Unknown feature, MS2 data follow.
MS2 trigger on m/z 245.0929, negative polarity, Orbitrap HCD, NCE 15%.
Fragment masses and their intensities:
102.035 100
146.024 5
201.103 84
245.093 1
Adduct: [M-H]-
Neutral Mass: 246.1004
Precursor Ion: C13H13N2O3-
Fragments: 201.103 C12H13N2O-
Neutral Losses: CO2 (carbon dioxide) to 201.103
Formula: C13H14N2O3
Rdbe: 8
Groups: carboxylic acid, benzene ring
Smiles: n1(CC(C)C)nc(C(=O)O)c2ccccc2c1=O
